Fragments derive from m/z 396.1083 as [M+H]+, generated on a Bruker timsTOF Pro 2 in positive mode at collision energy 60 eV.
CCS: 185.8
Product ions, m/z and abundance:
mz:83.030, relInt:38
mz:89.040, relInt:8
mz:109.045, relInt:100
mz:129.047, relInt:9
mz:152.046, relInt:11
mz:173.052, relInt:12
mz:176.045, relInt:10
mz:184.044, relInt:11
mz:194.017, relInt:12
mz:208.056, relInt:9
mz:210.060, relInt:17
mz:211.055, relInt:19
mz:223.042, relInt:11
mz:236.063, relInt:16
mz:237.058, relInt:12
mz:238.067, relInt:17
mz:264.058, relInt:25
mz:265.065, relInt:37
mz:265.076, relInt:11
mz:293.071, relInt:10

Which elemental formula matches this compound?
C17H13F4N5O2
Please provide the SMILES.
COc1ccc(-n2ncc(C(=O)Nc3cccc(F)c3C)c2C(F)(F)F)nn1
Compound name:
N-(3-fluoro-2-methylphenyl)-1-(6-methoxypyridazin-3-yl)-5-(trifluoromethyl)-1H-pyrazole-4-carboxamide
